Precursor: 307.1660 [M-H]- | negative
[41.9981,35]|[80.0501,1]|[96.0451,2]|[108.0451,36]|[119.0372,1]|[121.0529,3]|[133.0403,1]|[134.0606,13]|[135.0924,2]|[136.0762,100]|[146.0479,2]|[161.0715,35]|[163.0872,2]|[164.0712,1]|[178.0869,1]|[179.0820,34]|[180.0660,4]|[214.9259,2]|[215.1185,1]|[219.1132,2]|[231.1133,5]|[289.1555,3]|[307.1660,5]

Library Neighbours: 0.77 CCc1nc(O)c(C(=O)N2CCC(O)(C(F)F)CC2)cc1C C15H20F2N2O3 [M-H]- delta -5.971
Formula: C16H24N2O4
Fragments: 179.0820 C9H11N2O2-, 161.0715 C9H9N2O-, 136.0762 C8H10NO-, 108.0451 C6H6NO-, 41.9981 CNO-
Smiles: CCc1[nH]c(=O)c(C(=O)NC2(CCO)CCOCC2)cc1C
Instrument: Orbitrap ID-X
Collision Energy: 60% (normalized)
